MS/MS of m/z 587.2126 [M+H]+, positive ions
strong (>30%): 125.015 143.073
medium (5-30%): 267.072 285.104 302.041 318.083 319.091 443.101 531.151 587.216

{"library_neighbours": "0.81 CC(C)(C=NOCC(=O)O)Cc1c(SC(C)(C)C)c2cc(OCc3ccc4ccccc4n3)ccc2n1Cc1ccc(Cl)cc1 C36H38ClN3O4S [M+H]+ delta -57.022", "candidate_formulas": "C34H35ClN2O3S (-0.6 ppm), C24H47Cl2F2O3PS2 (+0.7 ppm), C20H39F4N4O5PS2 (+3.0 ppm), C17H39ClN6O12S (+3.1 ppm), C30H33F6O3P (-3.1 ppm); 353 CHNOPSFCl formulas within 5 ppm", "formula": "C34H35ClN2O3S", "class": "Organoheterocyclic compounds / Quinolines and derivatives", "groups": "carboxylic acid, thioether, benzene ring, pyridine, indole, aryl chloride", "smiles": "n1c(COc2ccc3c(c2)c(SC(C)(C)C)c(CC(C)(C)C(=O)O)n3Cc2ccc(Cl)cc2)ccc2ccccc12", "name": "Quiflapon", "instrument": "Orbitrap ID-X", "collision_energy": "stepped or merged NCE 20/45/60"}
